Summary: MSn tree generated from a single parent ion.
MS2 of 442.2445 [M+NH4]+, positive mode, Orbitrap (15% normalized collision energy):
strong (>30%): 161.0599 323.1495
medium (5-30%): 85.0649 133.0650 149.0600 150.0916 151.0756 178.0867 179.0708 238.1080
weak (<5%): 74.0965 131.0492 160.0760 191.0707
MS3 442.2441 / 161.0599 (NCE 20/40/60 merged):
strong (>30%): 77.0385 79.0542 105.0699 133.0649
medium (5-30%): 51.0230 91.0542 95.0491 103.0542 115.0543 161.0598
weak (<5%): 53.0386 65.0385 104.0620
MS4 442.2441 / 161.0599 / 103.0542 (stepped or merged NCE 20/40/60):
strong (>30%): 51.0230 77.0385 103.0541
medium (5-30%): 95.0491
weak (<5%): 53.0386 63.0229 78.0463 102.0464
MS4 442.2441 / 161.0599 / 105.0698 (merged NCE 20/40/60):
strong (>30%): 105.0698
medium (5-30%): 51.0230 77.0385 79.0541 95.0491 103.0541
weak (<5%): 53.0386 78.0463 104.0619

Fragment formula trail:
C22H36NO8+, minus C12H27NO6 gives C10H9O2+, minus C2H2O2 gives C8H7+
C22H36NO8+, minus C12H27NO6 gives C10H9O2+, minus C2O2 gives C8H9+
1. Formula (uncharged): C22H32O8
2. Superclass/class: Lipids and lipid-like molecules > Prenol lipids > Monoterpenoids
3. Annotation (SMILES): CC(=O)OC1CC2C(COC(=O)CC(C)C)=COC(OC(=O)CC(C)C)C2C12CO2
4. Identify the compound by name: Didrovaltrate
